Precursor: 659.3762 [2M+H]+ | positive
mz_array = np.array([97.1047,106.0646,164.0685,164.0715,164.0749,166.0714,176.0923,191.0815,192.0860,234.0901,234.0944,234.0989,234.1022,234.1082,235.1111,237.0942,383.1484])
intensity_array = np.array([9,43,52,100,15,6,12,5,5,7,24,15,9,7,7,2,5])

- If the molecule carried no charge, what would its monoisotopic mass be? 329.1852
- Which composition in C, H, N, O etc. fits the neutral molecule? C17H23N5O2
- Major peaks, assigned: 234.0989 C10H12N5O2+; 164.0715 C9H10NO2+; 106.0646 C7H8N+
- Predicted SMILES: CC1CCCCC1OCC(=O)Nc1ccc(Cc2nnn[nH]2)cc1
- Which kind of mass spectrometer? Bruker timsTOF Pro 2
- Energy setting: 60 eV
- Collision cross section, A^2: 273.7
